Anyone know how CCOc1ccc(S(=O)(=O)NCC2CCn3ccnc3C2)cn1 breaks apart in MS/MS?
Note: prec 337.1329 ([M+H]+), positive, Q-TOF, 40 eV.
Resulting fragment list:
m/z=77.0392; i=5
m/z=83.0610; i=14
m/z=107.0365; i=3
m/z=121.0765; i=99
m/z=122.0839; i=50
m/z=133.0768; i=5
m/z=134.0839; i=3
m/z=135.0922; i=11
m/z=138.0555; i=9
m/z=150.1029; i=7
m/z=151.1107; i=4
m/z=152.1187; i=26
m/z=186.0222; i=8
m/z=214.0653; i=3
m/z=309.1028; i=100
m/z=337.1341; i=72
